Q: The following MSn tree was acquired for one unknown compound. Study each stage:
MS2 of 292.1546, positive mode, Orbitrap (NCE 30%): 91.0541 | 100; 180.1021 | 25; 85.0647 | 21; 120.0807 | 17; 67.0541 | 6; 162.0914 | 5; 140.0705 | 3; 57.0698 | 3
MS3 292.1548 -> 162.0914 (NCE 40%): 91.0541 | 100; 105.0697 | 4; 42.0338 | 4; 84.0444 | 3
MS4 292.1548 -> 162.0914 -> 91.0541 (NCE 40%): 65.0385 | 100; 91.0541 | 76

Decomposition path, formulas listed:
C16H22NO4+ -(C6H10O3)-> C10H12NO+ -(C3H5NO)-> C7H7+
{"adduct": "[M+H]+", "formula": "C16H21NO4", "smiles": "O=C(O)CCN(Cc1ccccc1)C(=O)C1CCOCC1"}
